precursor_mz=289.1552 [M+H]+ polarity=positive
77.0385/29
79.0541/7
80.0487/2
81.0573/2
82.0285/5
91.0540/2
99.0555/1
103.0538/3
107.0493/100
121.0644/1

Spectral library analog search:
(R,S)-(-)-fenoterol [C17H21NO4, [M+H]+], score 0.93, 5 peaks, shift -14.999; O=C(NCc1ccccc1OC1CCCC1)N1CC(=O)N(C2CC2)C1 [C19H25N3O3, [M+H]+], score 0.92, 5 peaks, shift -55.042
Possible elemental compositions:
C16H20N2O3 (+1.8 ppm), C13H21FN2O4 (-2.1 ppm), C14H22F2N2S (+2.6 ppm), C9H17FN8O2 (+7.2 ppm); 20 CHNOPSFCl formulas within 10 ppm
Give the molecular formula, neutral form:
C16H20N2O3
Fragment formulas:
107.0493 C7H7O+, 79.0541 C6H7+, 77.0385 C6H5+
Canonical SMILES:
CC(C)c1cc(CNC(=O)CCc2ccc(O)cc2)on1
MS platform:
Bruker timsTOF Pro 2
CE:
60 eV
Collision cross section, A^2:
160.2
